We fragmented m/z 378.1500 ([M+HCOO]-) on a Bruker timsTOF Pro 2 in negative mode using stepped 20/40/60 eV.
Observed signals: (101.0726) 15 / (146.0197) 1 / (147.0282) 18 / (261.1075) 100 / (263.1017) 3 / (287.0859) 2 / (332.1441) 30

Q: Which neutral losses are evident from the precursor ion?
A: CH2O2 (formic acid from the adduct) to 332.1441
Q: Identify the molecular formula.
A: C17H23N3O2S
Q: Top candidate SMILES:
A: CCNC(=O)NC(C)(C)C(=O)NCCc1csc2ccccc12
